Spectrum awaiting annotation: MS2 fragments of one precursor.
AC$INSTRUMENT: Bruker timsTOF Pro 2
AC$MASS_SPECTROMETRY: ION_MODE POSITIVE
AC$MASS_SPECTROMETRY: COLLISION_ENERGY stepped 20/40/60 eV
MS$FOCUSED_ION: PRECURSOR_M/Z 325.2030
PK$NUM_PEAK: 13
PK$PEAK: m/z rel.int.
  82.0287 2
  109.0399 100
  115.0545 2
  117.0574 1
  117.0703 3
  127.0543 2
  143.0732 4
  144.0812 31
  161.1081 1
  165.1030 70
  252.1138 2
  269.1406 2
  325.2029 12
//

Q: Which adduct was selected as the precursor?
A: [M+H]+
Q: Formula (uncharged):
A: C19H24N4O
Q: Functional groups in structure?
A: amide, benzene ring, indole, pyrazole
Q: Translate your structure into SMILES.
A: CCC(C)n1ncc(C(=O)NCCc2c[nH]c3ccccc23)c1C
